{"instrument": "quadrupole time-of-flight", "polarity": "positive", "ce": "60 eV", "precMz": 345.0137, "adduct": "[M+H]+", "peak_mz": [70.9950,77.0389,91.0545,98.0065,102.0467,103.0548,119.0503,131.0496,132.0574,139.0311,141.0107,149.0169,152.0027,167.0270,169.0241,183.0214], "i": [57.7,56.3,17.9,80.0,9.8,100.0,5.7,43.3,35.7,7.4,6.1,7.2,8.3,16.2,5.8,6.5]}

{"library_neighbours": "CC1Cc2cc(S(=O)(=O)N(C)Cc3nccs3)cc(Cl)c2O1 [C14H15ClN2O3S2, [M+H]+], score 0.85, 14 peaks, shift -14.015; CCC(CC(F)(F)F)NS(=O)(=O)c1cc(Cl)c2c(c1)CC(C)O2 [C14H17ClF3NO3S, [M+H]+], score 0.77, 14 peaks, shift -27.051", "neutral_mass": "344.0056", "formula": "C13H13ClN2O3S2", "precursor_ion": "C13H14ClN2O3S2+", "smiles": "c1(Cl)cc(S(=O)(=O)NCc2cscn2)cc2c1OC(C)C2"}
